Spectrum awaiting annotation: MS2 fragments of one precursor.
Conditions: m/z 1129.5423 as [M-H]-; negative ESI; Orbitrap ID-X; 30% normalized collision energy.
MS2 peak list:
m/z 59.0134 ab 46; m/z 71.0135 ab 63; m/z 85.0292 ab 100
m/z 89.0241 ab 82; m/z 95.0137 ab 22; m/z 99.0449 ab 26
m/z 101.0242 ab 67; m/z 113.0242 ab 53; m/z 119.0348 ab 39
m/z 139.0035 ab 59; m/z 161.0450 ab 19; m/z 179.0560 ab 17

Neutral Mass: 1130.5509
Precursor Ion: C55H85O24-
Fragments: 101.0242 C4H5O3-; 89.0241 C3H5O3-; 85.0292 C4H5O2-
Diagnostic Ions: 113.0242 = hexuronic-acid or hexose ring fragment, 59.0134 = acetate or sugar cross-ring ion
Formula: C55H86O24
Rdbe: 13
Class: Lipids and lipid-like molecules > Prenol lipids > Terpene glycosides
Np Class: Terpenoids; Triterpenoids
Groups: carboxylic acid, ester, alcohol, glycoside
Smiles: CC=C(C)C(=O)OC1C(O)C2(COC(C)=O)C(O)CC3(C)C(=CCC4C5(C)CCC(OC6OC(C(=O)O)C(OC7OC(CO)C(O)C(O)C7O)C(O)C6OC6OC(CO)C(O)C(O)C6O)C(C)(CO)C5CCC43C)C2CC1(C)C
